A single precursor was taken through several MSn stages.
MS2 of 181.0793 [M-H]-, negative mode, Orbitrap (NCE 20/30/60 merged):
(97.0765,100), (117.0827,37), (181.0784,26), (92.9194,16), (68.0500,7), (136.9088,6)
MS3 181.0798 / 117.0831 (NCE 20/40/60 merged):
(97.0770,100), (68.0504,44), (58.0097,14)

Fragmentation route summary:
C6H11F2N2O2-, minus CHFO2 gives C5H10FN2-
Formula	C6H12F2N2O2
Class	Carboxylic acids and derivatives / Amino acids, peptides, and analogues
Smiles	C(F)(F)C(N)(CCCN)C(=O)O
Name	Eflornithine
